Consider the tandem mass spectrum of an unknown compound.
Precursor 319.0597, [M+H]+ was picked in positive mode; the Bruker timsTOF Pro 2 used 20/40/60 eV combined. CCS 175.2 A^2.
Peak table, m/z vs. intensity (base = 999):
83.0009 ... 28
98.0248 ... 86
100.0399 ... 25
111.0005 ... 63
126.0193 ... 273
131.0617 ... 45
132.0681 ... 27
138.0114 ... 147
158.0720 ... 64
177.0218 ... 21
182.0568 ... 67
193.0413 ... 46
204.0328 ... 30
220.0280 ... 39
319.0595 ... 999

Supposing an [M+H]+ ion, M works out to 319.0597 - 1.0073 = 318.0524 Da.
Elemental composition C14H11ClN4O3 (+1.4 ppm, RDBE 11), picked from 91 formulas within 10 ppm.
Peak-by-peak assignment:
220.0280 C10H7ClN3O+, loss of C4H5NO2
158.0720 C9H8N3+, loss of C5H4ClNO3
126.0193 C5H4NO3+, loss of C9H8ClN3
111.0005 C6H4Cl+, loss of C8H8N4O3
98.0248 C4H4NO2+, loss of C10H8ClN3O
Which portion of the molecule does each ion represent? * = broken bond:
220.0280 *C(=O)Nc1cnn(-c2ccccc2Cl)c1
158.0720 *Nc1cnn(-c2ccccc2*)c1
126.0193 *C(=O)c1cc(OC)no1
111.0005 *c1ccccc1Cl
Result: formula C14H11ClN4O3, SMILES COc1cc(C(=O)Nc2cnn(-c3ccccc3Cl)c2)on1
